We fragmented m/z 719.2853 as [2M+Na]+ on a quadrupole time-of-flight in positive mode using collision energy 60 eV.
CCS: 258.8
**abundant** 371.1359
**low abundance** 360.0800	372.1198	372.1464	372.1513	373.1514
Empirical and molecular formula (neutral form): C21H20N2O3. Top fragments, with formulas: 371.1359 C21H20N2NaO3+. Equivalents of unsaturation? 13. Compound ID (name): 2-methyl-5-[2-(4-methylphenyl)pyrrolidine-1-carbonyl]-2,3-dihydro-1H-isoindole-1,3-dione. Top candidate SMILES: Cc1ccc(C2CCCN2C(=O)c2ccc3c(c2)C(=O)N(C)C3=O)cc1.
